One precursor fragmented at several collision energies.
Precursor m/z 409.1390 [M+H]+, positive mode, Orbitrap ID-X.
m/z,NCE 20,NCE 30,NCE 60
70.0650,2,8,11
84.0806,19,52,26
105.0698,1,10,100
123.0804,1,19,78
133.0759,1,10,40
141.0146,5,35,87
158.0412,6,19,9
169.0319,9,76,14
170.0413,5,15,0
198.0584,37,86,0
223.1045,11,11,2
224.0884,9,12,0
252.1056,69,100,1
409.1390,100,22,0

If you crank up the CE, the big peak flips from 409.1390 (C20H23F2N2O3S+) to 105.0698 (C8H9+).
Q: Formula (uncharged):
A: C20H22F2N2O3S
Q: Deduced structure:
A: Cc1ccc(C)c(S(=O)(=O)N2CCCC2CNC(=O)c2c(F)cccc2F)c1
